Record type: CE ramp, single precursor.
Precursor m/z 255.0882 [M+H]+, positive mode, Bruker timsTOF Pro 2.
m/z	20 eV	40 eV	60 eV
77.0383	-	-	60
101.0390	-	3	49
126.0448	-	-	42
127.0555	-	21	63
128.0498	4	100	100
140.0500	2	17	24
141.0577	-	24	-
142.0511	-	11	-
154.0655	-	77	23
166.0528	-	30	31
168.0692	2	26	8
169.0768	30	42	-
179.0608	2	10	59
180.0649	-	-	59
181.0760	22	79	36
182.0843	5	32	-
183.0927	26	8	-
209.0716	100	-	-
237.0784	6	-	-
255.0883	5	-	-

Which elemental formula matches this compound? C13H10N4O2
Tentative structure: Cc1c(C(=O)O)nnn1-c1cccc2ncccc12
